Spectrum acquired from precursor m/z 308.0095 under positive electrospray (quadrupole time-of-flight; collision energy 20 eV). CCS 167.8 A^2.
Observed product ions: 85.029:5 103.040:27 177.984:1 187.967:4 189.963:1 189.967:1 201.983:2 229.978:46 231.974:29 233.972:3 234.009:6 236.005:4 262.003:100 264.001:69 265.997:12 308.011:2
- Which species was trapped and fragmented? [M+H]+
- Monoisotopic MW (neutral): 307.0014
- Annotated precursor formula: C11H12Cl2NO5+
- Peak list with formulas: 262.003 C10H10Cl2NO3+; 229.978 C9H6Cl2NO2+; 103.040 C4H7O3+
- What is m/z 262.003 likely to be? C10H10Cl2NO3+
- What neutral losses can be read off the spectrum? CH2O2 (formic acid (or H2O + CO)) to 262.003
- Formula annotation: C11H11Cl2NO5
- How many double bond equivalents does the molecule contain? 6
- Functional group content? carboxylic acid; amide; phenol; methoxy; benzene ring; aryl chloride
- Compound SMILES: COC(C)(C(=O)O)C(=O)Nc1cc(Cl)c(O)c(Cl)c1
